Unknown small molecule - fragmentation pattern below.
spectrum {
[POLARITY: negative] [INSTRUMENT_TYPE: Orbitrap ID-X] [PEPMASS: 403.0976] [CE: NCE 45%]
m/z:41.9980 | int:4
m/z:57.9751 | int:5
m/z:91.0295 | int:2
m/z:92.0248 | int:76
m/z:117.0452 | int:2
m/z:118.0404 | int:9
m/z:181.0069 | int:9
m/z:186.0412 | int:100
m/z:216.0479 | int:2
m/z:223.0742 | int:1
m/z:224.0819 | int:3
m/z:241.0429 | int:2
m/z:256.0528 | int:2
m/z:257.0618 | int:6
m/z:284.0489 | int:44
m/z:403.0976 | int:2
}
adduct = [M-H]-
diagnostic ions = 41.9980 = cyanate
formula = C20H16N6O2S
rdbe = 16
smiles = Cc1sc(NC(=O)c2nccn3ccnc23)nc1-c1ccc2c(c1)CCC(=O)N2
